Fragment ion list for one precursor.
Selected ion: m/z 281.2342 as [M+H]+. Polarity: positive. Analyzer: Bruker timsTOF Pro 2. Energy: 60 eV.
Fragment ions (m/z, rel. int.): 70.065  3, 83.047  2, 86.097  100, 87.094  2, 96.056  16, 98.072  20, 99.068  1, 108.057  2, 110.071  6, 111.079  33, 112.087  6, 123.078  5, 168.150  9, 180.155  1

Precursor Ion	C15H29N4O+
Formula	C15H28N4O
Smiles	CC(C)N(C)CC(=O)Nc1cc(CC(C)(C)C)nn1C
Name	N-[3-(2,2-dimethylpropyl)-1-methyl-1H-pyrazol-5-yl]-2-[methyl(propan-2-yl)amino]acetamide
